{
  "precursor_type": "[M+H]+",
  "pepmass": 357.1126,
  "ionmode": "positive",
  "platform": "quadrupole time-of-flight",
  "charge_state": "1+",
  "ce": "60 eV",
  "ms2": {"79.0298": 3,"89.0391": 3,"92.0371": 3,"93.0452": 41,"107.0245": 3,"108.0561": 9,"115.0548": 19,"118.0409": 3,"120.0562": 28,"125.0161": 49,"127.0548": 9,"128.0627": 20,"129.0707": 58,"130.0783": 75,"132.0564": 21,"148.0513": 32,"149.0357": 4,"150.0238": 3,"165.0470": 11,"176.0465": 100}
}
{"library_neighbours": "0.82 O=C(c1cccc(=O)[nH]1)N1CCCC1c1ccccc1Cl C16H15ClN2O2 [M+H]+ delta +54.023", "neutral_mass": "356.1040", "formula": "C18H17ClN4O2", "smiles": "Cn1ncc2c(O)c(C(=O)N3CCCC3c3ccc(Cl)cc3)cnc21"}
